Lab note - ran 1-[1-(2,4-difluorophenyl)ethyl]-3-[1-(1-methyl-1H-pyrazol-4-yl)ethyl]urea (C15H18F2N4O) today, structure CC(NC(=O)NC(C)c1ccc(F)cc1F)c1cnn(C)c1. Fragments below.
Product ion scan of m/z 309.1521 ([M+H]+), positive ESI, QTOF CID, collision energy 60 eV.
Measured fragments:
67.042/11%
68.049/12%
70.029/32% [C3H4NO+]
75.023/4% [C6H3+]
80.050/8% [C5H6N+]
81.045/5% [C4H5N2+]
82.065/17%
83.060/51% [C4H7N2+]
92.049/2% [C6H6N+]
93.045/3% [C5H5N2+]
94.052/6% [C5H6N2+]
95.029/2% [C6H4F+]
101.039/31% [C8H5+]
109.076/100% [C6H9N2+]
121.045/13% [C8H6F+]
141.051/9% [C8H7F2+]
152.083/6% [C7H10N3O+]
Ion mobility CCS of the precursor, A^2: 173.6
